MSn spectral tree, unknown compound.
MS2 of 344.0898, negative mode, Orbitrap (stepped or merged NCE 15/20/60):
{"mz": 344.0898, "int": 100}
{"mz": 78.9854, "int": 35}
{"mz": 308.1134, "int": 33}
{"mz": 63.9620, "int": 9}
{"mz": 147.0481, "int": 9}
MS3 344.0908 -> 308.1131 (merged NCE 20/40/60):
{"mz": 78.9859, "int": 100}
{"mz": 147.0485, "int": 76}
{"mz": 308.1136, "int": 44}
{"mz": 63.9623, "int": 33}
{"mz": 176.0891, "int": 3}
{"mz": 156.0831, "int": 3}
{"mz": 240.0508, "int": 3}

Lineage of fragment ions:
C13H21ClF2NO3S- -(ClH)-> C13H20F2NO3S-
Question: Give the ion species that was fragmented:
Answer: [M+Cl]-
Question: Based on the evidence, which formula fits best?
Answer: C13H21F2NO3S
Question: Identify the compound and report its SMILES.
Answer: O=C(CS(=O)(=O)C1CCCC1)NC1CCC(F)(F)CC1
